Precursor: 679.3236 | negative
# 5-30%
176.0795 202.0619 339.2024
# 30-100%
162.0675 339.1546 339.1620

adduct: [2M-H]-
formula: C17H20N6O2
smiles: Cc1nc2cc(=O)[nH]n2c(C)c1CC(=O)NC1CC(c2ncc[nH]2)C1
instrument: Bruker timsTOF Pro 2
collision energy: stepped 20/40/60 eV
ccs: 258.0
